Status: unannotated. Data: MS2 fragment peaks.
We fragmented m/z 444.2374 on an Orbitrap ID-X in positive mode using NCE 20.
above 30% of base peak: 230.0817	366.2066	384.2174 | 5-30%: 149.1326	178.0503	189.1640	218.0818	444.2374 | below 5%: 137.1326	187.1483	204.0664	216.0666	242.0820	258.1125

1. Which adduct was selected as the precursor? [M+H]+
2. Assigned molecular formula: C25H33NO6
3. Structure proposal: CC(=O)OC1C(O)CC2(C)C(CCC(C)C23Cc2c(O)cc4c(c2O3)CNC4=O)C1(C)C
4. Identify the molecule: Chartarlactam K
